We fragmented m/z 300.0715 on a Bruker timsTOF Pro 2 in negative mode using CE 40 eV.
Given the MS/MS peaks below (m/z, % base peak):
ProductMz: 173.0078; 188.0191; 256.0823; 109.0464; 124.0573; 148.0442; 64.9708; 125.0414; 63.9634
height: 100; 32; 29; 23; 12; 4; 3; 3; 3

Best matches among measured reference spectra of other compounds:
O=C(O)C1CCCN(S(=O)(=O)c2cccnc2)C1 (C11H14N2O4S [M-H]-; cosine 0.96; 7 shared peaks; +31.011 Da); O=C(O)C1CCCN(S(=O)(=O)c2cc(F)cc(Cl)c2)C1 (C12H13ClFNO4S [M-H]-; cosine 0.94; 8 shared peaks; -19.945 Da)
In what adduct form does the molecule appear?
[M-H]-
Which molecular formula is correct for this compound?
C13H16FNO4S
MS2 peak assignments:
256.0823 C12H15FNO2S-, 188.0191 C7H7FNO2S-, 173.0078 C7H6FO2S-, 148.0442 C5H10NO2S-, 109.0464 C7H6F-, 64.9708 HO2S-
Annotated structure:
O=C(O)C1CCCN(S(=O)(=O)c2cc(C)cc(F)c2)C1
